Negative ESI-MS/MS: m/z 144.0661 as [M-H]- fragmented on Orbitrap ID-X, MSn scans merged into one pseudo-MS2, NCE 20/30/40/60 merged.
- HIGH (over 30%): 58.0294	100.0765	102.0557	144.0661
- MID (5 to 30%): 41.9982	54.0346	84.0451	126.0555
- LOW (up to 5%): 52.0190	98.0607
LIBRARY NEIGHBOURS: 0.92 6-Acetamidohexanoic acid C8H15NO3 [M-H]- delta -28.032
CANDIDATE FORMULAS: C6H11NO3 (-3.6 ppm)
FORMULA: C6H11NO3
FRAGMENTS: 102.0557 C4H8NO2-, 100.0765 C5H10NO-, 58.0294 C2H4NO-
RDBE: 2
NP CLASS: Fatty acids / Fatty Acids and Conjugates / Unsaturated fatty acids
SMILES: CC(=O)NCCCC(=O)O
NAME: 4-Acetamidobutyric acid
MAIN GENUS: Homo
